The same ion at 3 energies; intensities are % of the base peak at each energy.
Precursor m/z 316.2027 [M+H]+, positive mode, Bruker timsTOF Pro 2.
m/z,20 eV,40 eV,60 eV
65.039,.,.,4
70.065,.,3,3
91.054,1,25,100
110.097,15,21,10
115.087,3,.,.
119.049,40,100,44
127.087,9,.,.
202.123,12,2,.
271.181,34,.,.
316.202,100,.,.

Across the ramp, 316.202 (C18H26N3O2+) is the base peak at the low end and 91.054 (C7H7+) at the high end.
What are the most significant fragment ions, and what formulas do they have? 271.181 C17H23N2O+, 202.123 C13H16NO+, 119.049 C8H7O+, 110.097 C7H12N+, 91.054 C7H7+. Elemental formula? C18H25N3O2. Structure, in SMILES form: Cc1ccccc1C(=O)N1CCC(N2CCCC2C(N)=O)CC1.
